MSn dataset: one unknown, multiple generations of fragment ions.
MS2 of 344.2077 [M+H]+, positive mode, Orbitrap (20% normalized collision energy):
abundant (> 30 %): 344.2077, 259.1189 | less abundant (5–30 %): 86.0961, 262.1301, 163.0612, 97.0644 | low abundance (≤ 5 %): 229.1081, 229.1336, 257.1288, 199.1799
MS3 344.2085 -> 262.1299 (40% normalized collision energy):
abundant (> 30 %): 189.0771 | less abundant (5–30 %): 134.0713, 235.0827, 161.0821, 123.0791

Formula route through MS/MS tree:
C18H26N5O2+ -(C6H10)-> C12H16N5O2+
Which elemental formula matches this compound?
C18H25N5O2
Record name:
N-{[4-(piperidin-1-yl)oxan-4-yl]methyl}-3H-imidazo[4,5-b]pyridine-5-carboxamide
Structure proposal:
C1COCCC1(CNC(=O)c1ccc2[nH]cnc2n1)N1CCCCC1
